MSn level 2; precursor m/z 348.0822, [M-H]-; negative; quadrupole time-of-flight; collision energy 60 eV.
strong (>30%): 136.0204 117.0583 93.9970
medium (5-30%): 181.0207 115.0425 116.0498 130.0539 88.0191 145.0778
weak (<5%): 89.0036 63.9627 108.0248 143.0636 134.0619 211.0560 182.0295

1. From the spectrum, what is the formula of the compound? C16H16FN3O3S
2. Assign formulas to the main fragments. 136.0204 C7H3FNO-, 117.0583 C8H7N-, 93.9970 CH4NO2S-
3. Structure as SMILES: CNS(=O)(=O)c1ccc2c(c1)N(C(=O)Cc1ncccc1F)CC2
